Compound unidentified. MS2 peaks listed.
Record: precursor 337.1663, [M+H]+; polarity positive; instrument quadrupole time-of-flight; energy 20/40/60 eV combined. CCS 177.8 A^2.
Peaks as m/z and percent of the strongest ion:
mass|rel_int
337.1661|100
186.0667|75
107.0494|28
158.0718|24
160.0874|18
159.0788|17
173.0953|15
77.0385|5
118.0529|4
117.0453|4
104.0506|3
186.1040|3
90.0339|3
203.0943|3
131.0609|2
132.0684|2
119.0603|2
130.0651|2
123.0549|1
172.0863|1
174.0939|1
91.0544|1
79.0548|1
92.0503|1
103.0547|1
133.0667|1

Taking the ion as [M+H]+, the neutral mass is 337.1663 - 1.0073 = 336.1590 Da.
Of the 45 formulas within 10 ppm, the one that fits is C19H20N4O2 (+1.2 ppm, RDBE 12).
Going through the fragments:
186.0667 C10H8N3O+, loss of C9H13NO
160.0874 C9H10N3+, loss of C10H11NO2
158.0718 C9H8N3+, loss of C10H13NO2
107.0494 C7H7O+, loss of C12H14N4O; hydroxybenzyl
77.0385 C6H5+, loss of C13H16N4O2; phenyl
Which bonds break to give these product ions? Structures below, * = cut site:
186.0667 *C(=O)c1ccc(-c2nnc(C)[nH]2)cc1
160.0874 *c1ccc(-c2nnc(C)[nH]2)cc1
158.0718 *c1ccc(-c2nnc(C)[nH]2)cc1
107.0494 *Cc1ccc(O)cc1
Here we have N-[3-(4-hydroxyphenyl)propyl]-4-(5-methyl-4H-1,2,4-triazol-3-yl)benzamide, C19H20N4O2, whose SMILES is Cc1nnc(-c2ccc(C(=O)NCCCc3ccc(O)cc3)cc2)[nH]1.
